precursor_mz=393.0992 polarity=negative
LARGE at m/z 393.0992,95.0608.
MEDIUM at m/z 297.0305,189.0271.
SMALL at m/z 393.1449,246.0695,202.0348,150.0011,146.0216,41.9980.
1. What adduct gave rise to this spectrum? [M-H]-
2. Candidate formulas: C17H21F3O5S (+0.8 ppm), C14H26Cl2F2N2O2S (+1.2 ppm), C18H17F3N4OS (-2.6 ppm), C16H20F2O9 (-2.7 ppm), C11H22F3N4O4PS (+3.4 ppm); 94 CHNOPSFCl formulas within 5 ppm
3. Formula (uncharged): C18H17F3N4OS
4. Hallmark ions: 41.9980 = cyanate
5. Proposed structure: Cc1cc(C)n(C(CNC(=O)c2ccc(C(F)(F)F)nc2)c2ccsc2)n1
6. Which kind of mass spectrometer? Orbitrap ID-X
7. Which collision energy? NCE 20%
